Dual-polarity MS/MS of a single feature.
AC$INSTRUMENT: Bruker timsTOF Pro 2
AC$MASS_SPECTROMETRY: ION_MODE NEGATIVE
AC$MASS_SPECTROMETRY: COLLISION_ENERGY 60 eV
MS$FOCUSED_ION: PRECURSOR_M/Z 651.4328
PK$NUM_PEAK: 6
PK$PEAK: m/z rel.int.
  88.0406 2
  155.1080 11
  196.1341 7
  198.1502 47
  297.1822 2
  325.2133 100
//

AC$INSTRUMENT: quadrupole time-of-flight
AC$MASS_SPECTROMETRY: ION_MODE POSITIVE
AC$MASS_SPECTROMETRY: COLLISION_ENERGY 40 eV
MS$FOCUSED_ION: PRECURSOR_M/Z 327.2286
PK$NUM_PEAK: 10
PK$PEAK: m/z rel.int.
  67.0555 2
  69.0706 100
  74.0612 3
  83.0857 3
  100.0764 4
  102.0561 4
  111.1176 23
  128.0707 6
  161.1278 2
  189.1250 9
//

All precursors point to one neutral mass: 326.2200 from 651.4328 as [2M-H]-, 326.2213 from 327.2286 as [M+H]+.
{"formula": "C17H30N2O4", "fragments": "from the [M+H]+ precursor, 189.1250 C8H17N2O3+; 128.0707 C6H10NO2+; 111.1176 C8H15+; 100.0764 C5H10NO+; 69.0706 C5H9+", "smiles": "CC(C)CC1(C(=O)N2CCOC(CN(C)CC(=O)O)C2)CCC1"}
